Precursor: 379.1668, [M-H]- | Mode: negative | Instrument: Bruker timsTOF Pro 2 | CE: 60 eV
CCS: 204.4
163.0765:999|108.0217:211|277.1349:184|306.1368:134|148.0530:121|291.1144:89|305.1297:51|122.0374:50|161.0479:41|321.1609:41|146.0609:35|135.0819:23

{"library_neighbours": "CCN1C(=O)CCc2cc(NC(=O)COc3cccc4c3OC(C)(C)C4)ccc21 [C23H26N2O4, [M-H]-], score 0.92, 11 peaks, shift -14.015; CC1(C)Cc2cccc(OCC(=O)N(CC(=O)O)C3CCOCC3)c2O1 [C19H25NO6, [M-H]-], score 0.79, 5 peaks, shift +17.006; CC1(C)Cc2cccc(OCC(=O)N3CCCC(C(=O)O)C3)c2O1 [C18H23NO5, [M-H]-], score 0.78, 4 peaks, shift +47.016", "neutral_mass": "380.1736", "candidate_formulas": "C22H24N2O4 (+1.2 ppm), C20H29O5P (-3.1 ppm), C18H20N8O2 (+8.3 ppm), C25H26ClF (+8.9 ppm); 85 CHNOPSFCl formulas within 10 ppm", "formula": "C22H24N2O4", "groups": "amide, lactam, benzene ring", "smiles": "CN1C(=O)CCc2cc(NC(=O)COc3cccc4c3OC(C)(C)C4)ccc21"}
